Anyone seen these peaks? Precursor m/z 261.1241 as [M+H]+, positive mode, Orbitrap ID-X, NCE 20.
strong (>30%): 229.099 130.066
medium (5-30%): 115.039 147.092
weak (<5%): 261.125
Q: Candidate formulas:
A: C9H19F3N2OS (-0.8 ppm), C11H17FN2O4 (-1.6 ppm), C6H18ClFN6O2 (+1.7 ppm), C14H16N2O3 (+2.8 ppm); 8 CHNOPSFCl formulas within 5 ppm
Q: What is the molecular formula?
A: C14H16N2O3
Q: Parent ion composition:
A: C14H17N2O3+
Q: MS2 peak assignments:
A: 229.099 C13H13N2O2+, 147.092 C9H11N2+, 130.066 C9H8N+, 115.039 C5H7O3+
Q: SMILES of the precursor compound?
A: C1CN(C(=O)CCC(=O)OC)N=C1c1ccccc1
